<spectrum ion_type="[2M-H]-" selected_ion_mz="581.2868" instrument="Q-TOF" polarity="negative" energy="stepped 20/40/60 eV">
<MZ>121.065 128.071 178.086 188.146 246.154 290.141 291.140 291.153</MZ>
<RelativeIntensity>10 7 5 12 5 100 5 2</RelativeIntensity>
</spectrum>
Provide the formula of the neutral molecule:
C16H21NO4
Which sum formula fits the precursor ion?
C32H41N2O8-
Assign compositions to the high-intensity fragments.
290.141 C16H20NO4-; 178.086 C10H12NO2-; 128.071 C6H10NO2-; 121.065 C8H9O-
In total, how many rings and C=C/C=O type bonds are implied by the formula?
7
Functional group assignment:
carboxylic acid; amide; benzene ring; piperidine
Annotation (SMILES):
O=C(COc1ccc(C)c(C)c1)N1CCCC(C(=O)O)C1
